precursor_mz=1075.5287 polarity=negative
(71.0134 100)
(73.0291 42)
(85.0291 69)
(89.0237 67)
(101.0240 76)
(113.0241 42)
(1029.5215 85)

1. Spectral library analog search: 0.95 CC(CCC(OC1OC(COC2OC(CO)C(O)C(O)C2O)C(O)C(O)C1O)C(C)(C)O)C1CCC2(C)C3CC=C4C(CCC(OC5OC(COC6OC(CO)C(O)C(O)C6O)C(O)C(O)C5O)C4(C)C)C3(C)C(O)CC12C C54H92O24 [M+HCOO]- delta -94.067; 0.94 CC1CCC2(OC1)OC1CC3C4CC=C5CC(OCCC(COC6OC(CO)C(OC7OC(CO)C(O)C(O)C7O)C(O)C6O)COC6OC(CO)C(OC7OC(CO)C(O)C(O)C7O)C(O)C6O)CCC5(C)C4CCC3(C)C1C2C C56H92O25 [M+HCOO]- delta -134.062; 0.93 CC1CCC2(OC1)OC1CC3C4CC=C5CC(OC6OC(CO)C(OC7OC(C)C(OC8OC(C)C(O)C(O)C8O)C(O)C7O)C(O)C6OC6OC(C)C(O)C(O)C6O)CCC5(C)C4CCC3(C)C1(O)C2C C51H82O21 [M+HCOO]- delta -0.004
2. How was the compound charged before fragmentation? [M+HCOO]-
3. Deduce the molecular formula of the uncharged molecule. C51H82O21
4. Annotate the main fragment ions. 1029.5215 C51H81O21-; 101.0240 C4H5O3-; 71.0134 C3H3O2-
5. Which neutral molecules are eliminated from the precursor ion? CH2O2 (formic acid from the adduct) to 1029.5215
6. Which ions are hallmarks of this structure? 113.0241 = hexuronic-acid or hexose ring fragment
7. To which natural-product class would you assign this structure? Terpenoids; Steroids
8. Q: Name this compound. Pseudoprotodioscin
9. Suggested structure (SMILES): CC1=C(CCC(C)COC2OC(CO)C(O)C(O)C2O)OC2CC3C4CC=C5CC(OC6OC(CO)C(OC7OC(C)C(O)C(O)C7O)C(O)C6OC6OC(C)C(O)C(O)C6O)CCC5(C)C4CCC3(C)C12
10. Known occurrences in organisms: Smilax china, Dioscorea panthaica, Smilax stans, Asparagus cochinchinensis, among others
11. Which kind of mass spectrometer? Orbitrap ID-X
12. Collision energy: merged NCE 15/20/60
